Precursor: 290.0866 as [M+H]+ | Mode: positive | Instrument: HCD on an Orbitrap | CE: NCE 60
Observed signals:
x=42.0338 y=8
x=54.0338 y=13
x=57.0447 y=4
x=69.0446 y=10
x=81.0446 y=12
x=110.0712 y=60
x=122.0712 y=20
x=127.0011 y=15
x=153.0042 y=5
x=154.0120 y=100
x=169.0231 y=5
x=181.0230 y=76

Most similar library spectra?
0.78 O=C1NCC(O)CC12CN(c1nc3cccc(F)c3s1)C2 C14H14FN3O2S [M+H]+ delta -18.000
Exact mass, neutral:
289.0797
What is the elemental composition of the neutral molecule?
C13H12FN5S
Structure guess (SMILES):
Cc1nc(C2CN(c3nc4cccc(F)c4s3)C2)n[nH]1
